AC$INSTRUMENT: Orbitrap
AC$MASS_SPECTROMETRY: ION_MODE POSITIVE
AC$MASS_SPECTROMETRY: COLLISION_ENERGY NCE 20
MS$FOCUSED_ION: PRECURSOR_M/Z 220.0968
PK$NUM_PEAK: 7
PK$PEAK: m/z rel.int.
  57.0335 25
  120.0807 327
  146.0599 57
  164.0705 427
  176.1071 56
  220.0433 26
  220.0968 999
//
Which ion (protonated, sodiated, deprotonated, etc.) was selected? [M+H]+
If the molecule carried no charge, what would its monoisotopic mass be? 219.0895
Identify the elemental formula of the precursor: C12H14NO3+
What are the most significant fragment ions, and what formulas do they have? 176.1071 C11H14NO+; 164.0705 C9H10NO2+; 146.0599 C9H8NO+; 120.0807 C8H10N+
m/z 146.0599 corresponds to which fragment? C9H8NO+
Neutral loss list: CO2 (carbon dioxide) to 176.1071
Elemental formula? C12H13NO3
Determine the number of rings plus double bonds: 7
Detected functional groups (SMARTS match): carboxylic acid, amide, benzene ring
Enter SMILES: CCC(=O)N1CCc2cc(C(=O)O)ccc21
Identify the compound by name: 1-Propionylindoline-5-carboxylic acid
